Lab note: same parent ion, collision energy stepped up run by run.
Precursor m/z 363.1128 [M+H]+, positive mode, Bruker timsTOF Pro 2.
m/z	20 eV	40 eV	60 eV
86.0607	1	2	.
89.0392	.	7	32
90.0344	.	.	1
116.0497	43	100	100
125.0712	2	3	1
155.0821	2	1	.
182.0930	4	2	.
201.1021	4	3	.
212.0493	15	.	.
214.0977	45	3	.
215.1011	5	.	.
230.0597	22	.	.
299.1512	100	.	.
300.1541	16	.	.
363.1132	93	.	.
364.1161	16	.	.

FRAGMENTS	116.0497 C8H6N+, 89.0392 C7H5+
FORMULA	C16H18N4O4S
SMILES	c1cc(C#N)cc(CS(=O)(=O)N2CCOC(c3nnc(CC)o3)C2)c1
